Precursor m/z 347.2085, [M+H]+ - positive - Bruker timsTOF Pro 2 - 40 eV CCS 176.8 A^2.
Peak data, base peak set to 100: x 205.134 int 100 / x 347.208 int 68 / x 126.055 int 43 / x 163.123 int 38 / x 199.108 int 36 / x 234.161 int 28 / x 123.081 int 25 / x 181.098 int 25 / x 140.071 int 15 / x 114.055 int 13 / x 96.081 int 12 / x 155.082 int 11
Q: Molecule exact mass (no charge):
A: 346.2005
Q: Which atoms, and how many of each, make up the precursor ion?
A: C18H27N4O3+
Q: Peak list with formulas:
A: 234.161 C13H20N3O+, 205.134 C12H17N2O+, 181.098 C9H13N2O2+, 163.123 C10H15N2+, 140.071 C7H10NO2+, 126.055 C6H8NO2+, 123.081 C8H11O+, 114.055 C5H8NO2+
Q: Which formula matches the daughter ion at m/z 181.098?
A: C9H13N2O2+
Q: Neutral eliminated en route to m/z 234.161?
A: C5H7NO2
Q: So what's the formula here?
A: C18H26N4O3
Q: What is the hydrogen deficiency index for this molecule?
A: 8
Q: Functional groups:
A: amide; lactam; nitrile
Q: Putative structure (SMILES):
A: CNC(=O)C1CC(=O)N(C2CN(C(=O)CC3(C#N)CCCCC3)C2)C1
